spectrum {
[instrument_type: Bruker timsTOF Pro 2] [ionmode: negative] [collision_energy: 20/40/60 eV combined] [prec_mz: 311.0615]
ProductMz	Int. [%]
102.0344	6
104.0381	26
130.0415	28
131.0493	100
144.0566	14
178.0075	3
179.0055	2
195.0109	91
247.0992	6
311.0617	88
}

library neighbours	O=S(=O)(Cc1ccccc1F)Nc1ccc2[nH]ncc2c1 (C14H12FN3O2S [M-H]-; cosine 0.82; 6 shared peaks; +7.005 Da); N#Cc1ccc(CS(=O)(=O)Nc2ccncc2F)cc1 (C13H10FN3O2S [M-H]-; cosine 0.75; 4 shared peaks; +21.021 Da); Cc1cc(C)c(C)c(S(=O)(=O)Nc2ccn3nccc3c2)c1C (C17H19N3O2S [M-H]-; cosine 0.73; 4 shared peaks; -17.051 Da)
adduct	[M-H]-
formula	C15H12N4O2S
fragments	195.0109 C7H5N3O2S-, 130.0415 C7H4N3-, 102.0344 C7H4N-
smiles	N#Cc1ccccc1CS(=O)(=O)Nc1ccc2[nH]ncc2c1
